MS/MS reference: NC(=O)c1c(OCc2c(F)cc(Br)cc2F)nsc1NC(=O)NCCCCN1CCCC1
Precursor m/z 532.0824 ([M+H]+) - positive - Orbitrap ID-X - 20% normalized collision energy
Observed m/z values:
m/z: 72.081; Int: 7
m/z: 126.128; Int: 10
m/z: 143.154; Int: 100
m/z: 169.134; Int: 78
m/z: 515.055; Int: 3
m/z: 532.081; Int: 13
